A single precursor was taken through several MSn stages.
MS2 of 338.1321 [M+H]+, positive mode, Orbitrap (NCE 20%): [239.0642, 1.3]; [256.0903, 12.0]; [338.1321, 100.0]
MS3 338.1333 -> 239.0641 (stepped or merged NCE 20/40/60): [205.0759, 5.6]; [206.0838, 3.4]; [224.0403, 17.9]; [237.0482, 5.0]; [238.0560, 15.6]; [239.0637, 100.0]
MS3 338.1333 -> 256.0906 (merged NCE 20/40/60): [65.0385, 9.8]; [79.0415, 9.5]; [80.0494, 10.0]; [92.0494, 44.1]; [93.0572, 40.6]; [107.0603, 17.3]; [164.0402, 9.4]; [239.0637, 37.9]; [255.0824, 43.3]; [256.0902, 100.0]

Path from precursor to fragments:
C19H20N3OS+ -(C5H9NO)-> C14H11N2S+
C19H20N3OS+ -(C5H6O)-> C14H14N3S+
Q: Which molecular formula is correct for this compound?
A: C19H19N3OS
Q: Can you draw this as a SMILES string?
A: C1CCC1C(=O)N(Cc1cccnc1)c1nc2c(C)cccc2s1
